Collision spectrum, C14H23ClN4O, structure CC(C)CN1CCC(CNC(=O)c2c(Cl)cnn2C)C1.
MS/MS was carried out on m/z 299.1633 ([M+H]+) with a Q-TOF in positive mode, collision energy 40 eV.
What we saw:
strong (>30%): 143.001 [C5H4ClN2O+]
medium (5-30%): 84.082 [C5H10N+] 243.101 [C10H16ClN4O+] 156.033 [C6H7ClN3+] 299.164 [C14H24ClN4O+] 82.066 [C5H8N+] 138.128 [C9H16N+] 117.022 [C4H6ClN2+] 214.075 [C9H13ClN3O+] 140.144 [C9H18N+]
weak (<5%): 86.097 [C5H12N+]
